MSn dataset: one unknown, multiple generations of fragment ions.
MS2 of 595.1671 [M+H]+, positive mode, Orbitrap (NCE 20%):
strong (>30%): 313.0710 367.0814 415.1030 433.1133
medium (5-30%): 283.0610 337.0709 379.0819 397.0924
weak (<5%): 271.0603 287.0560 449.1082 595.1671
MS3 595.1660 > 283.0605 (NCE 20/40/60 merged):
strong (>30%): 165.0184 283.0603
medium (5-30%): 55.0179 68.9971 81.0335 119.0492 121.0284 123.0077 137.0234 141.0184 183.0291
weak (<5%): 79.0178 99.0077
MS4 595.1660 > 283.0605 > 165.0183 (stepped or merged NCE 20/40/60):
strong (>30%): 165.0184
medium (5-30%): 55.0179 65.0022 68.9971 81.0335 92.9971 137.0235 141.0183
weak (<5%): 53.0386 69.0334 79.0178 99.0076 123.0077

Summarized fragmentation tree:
C27H31O15+ -(C11H20O10)-> C16H11O5+
1. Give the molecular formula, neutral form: C27H30O15
2. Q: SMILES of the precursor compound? c1(O)cc(O)c2c(=O)cc(-c3ccc(O)cc3)oc2c1C1OC(CO)C(O)C(O)C1OC1OC(CO)C(O)C(O)C1O
3. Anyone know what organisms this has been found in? Cannabis sativa, Trollius ledebouri, Adonis aleppica
